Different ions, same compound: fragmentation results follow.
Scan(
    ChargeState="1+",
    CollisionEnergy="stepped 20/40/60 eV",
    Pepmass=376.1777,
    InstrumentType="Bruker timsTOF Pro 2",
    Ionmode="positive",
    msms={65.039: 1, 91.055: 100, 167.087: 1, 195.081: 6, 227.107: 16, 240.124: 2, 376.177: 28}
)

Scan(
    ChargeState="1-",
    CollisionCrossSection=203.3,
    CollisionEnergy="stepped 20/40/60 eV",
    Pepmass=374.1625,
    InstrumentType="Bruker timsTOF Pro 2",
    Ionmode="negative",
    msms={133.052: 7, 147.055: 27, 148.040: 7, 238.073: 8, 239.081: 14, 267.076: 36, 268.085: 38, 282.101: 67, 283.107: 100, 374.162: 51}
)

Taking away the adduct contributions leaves 375.1704 from 376.1777 as [M+H]+, 375.1698 from 374.1625 as [M-H]-.
{"formula": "C21H21N5O2", "fragments": "from the [M+H]+ precursor, 227.107 C15H15O2+; 195.081 C14H11O+; 91.055 C7H7+", "name": "N-{[4-(benzyloxy)-3-methoxyphenyl]methyl}-5-methyl-[1,2,4]triazolo[1,5-a]pyrimidin-7-amine", "smiles": "COc1cc(CNc2cc(C)nc3ncnn23)ccc1OCc1ccccc1"}
